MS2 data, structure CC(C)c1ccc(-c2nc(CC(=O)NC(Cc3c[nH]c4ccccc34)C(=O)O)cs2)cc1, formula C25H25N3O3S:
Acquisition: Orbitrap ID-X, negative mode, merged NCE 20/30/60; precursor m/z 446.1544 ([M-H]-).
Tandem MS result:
[203.081,999]
[116.050,327]
[74.024,191]
[142.065,99]
[446.152,83]
[159.092,48]
[72.008,40]
